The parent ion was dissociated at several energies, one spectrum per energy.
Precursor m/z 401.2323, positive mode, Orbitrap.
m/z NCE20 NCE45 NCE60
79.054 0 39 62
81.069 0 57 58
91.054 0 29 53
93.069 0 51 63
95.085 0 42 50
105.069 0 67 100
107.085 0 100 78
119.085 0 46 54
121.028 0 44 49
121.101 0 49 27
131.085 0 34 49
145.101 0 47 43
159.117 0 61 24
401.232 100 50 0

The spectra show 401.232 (C24H33O5+) as the strongest signal at low energy, with 105.069 (C8H9+) taking its place at high energy.
1. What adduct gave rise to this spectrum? [M+H]+
2. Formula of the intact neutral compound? C24H32O5
3. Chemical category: Steroids and steroid derivatives
4. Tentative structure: CC12CCC(O)CC1CCC1C2CCC2(C)C(c3ccc(=O)oc3)C(O)C3OC132
5. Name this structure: Desacetylcinobufagin
